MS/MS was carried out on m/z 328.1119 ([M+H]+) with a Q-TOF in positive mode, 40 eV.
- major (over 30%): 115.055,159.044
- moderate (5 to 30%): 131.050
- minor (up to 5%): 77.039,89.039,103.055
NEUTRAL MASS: 327.1041
CANDIDATE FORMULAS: C17H17N3O2S (+1.5 ppm), C14H15F6NO (-3.5 ppm), C10H17F3N5O2P (-7.9 ppm), C15H16F3N3S (+8.9 ppm); 56 CHNOPSFCl formulas within 10 ppm
FORMULA: C17H17N3O2S
PRECURSOR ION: C17H18N3O2S+
FRAGMENTS: 159.044 C10H7O2+, 131.050 C9H7O+, 115.055 C9H7+
DIAGNOSTIC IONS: 77.039 = phenyl
GROUPS: amide, benzene ring, piperazine, thiazole
SMILES: O=C(C1=Cc2ccccc2OC1)N1CCN(c2nccs2)CC1
